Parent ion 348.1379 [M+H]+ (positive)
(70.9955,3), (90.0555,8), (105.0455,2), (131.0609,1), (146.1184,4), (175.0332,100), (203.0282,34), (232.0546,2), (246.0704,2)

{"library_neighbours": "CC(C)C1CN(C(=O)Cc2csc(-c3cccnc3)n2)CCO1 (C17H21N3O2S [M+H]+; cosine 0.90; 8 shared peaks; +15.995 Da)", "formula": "C17H21N3O3S", "smiles": "O=C(Cc1csc(-c2cccnc2)n1)N(CC(=O)OC)C(C)CC", "name": "methyl 2-[N-(butan-2-yl)-2-[2-(pyridin-3-yl)-1,3-thiazol-4-yl]acetamido]acetate", "instrument": "Bruker timsTOF Pro 2", "collision_energy": "40 eV", "ccs": "182.4"}
